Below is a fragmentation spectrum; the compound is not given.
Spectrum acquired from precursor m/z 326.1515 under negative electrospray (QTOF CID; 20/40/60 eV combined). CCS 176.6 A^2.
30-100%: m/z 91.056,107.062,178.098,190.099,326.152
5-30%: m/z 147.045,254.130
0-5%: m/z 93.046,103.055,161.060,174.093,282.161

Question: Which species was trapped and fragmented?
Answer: [M-H]-
Question: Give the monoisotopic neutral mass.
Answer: 327.1583
Question: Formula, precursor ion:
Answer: C18H20N3O3-
Question: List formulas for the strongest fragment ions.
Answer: 190.099 C10H12N3O-, 178.098 C9H12N3O-, 147.045 C9H7O2-, 107.062 C6H7N2-, 91.056 C7H7-
Question: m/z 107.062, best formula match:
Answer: C6H7N2-
Question: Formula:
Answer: C18H21N3O3
Question: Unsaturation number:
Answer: 10
Question: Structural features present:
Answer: carboxylic acid; amide; benzene ring; imidazole
Question: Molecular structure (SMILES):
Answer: CCN(C(=O)c1cnc2n1CCC2)C(Cc1ccccc1)C(=O)O
Question: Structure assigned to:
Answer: 2-(N-ethyl-1-{5H,6H,7H-pyrrolo[1,2-a]imidazol-3-yl}formamido)-3-phenylpropanoic acid
